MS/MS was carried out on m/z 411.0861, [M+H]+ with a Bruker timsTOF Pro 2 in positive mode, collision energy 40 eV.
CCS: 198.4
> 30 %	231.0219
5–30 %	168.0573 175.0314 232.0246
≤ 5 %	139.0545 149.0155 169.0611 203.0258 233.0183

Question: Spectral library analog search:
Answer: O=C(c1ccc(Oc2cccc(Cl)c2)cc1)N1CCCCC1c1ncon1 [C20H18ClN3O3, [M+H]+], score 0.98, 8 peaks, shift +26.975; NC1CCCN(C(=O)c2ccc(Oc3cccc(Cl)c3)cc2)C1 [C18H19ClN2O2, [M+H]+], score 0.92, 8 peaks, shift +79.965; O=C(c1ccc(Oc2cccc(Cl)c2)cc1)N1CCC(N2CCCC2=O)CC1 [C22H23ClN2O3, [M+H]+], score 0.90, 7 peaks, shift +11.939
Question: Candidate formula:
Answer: C20H15ClN4O4
Question: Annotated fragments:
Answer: 175.0314 C11H8Cl+
Question: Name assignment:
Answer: 5-{5-[4-(2-chlorophenoxy)phenyl]-1,2,4-oxadiazol-3-yl}-1,6-dimethyl-1,2,3,4-tetrahydropyrimidine-2,4-dione
Question: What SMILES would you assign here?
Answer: Cc1c(-c2noc(-c3ccc(Oc4ccccc4Cl)cc3)n2)c(=O)[nH]c(=O)n1C
